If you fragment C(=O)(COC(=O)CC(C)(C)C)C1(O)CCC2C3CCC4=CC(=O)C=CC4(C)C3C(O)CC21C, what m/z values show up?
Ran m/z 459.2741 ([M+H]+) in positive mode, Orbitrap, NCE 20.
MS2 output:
Strong [>30%]: [441.263 325.180 307.170 147.080 99.080 71.085 57.070]
Medium [5-30%]: [289.159 279.175 265.159 239.143 237.128 223.112 173.096 157.086]
